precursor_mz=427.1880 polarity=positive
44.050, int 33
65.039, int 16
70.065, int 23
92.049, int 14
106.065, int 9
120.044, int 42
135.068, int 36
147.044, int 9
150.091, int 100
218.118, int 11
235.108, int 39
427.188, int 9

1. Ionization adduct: [M+H]+
2. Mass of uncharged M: 426.1791
3. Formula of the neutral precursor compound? C23H26N2O6
4. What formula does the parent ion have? C23H27N2O6+
5. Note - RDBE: 12
6. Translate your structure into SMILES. COc1ccc(N2CC(CN3CCC(O)(c4ccc5c(c4)OCO5)CC3)OC2=O)cc1
7. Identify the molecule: Panamesine
8. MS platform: Orbitrap ID-X, MSn scans merged into one pseudo-MS2
9. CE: merged NCE 20/30/40/60
